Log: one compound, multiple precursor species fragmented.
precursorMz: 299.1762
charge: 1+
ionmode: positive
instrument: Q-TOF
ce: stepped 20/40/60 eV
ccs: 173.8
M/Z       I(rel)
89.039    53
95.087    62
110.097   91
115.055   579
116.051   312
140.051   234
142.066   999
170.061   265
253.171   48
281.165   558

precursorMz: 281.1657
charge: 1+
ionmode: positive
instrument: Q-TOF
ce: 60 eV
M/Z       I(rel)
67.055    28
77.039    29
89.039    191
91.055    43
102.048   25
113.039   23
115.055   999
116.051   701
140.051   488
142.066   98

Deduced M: 298.1689 from 299.1762 as [M+H]+; 298.1690 from 281.1657 as [M+H-H2O]+.
formula: C18H22N2O2
fragments: from the [M+H]+ precursor, 281.165 C18H21N2O+; 170.061 C11H8NO+; 142.066 C10H8N+; 116.051 C8H6N+; 115.055 C9H7+
smiles: CC1(O)CCCN(C(=O)C2(c3ccc(C#N)cc3)CC2)CC1
